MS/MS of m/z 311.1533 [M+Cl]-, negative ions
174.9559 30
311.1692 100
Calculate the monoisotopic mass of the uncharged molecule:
276.1838
Candidate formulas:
C16H24N2O2 (+0.4 ppm), C11H25ClN6 (+3.5 ppm), C13H25FN2O3 (-3.7 ppm); 4 CHNOPSFCl formulas within 5 ppm
Identify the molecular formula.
C16H24N2O2
MS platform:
Orbitrap ID-X
CE:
20% (normalized)
